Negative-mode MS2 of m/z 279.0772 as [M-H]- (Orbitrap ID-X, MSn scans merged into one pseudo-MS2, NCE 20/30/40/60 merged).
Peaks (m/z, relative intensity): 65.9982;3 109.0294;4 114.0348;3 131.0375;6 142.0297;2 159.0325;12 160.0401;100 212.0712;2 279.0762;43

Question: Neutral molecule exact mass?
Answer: 280.0848
Question: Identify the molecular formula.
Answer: C16H12N2O3
Question: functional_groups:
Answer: amide; phenol; nitrile; benzene ring
Question: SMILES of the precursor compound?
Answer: N#CC(=Cc1ccc(O)c(O)c1)C(=O)Nc1ccccc1
